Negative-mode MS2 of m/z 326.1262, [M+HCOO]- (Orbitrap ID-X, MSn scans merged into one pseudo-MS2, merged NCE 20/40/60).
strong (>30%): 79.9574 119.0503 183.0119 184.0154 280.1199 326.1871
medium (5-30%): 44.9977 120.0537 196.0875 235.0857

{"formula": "C15H15N5O", "fragments": "280.1199 C15H14N5O-", "neutral_losses": "CH2O2 (formic acid from the adduct) to 280.1199", "rdbe": "11", "smiles": "OCCn1cc(Nc2ccnc(-c3ccccc3)n2)cn1"}
